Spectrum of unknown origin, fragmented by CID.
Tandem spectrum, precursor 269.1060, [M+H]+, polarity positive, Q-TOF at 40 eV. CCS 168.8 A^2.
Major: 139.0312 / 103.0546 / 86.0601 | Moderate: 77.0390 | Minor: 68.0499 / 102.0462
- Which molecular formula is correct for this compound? C13H17ClN2O2
- 2D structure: CC(NC(=O)C1CC(O)CN1)c1ccc(Cl)cc1
